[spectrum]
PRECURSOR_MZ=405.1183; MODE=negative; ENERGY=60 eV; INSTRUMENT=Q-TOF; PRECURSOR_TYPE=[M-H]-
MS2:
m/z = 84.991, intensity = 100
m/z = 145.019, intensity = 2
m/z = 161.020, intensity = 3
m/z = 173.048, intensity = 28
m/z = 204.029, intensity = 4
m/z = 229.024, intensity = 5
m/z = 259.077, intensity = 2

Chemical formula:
C19H17F3N4O3
Ion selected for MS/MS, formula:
C19H16F3N4O3-
Identify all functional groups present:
amide, benzene ring, pyridine, trifluoromethyl
Identify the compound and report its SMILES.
CC(C)C(NC(=O)c1ccc(OC(F)(F)F)cc1)c1nc(-c2ccncc2)no1
What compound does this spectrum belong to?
N-{2-methyl-1-[3-(pyridin-4-yl)-1,2,4-oxadiazol-5-yl]propyl}-4-(trifluoromethoxy)benzamide
